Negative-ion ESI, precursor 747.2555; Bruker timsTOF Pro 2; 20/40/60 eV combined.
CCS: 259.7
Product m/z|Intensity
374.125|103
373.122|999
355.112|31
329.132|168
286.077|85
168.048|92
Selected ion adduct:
[2M-H]-
Formula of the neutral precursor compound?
C19H22N2O4S
Precursor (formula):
C38H43N4O8S2-
Functional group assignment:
carboxylic acid, amide, benzene ring, piperidine, thiazole
What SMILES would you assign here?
CC(C)Oc1ccc(-c2nc(C(=O)N3CCCCC3C(=O)O)cs2)cc1
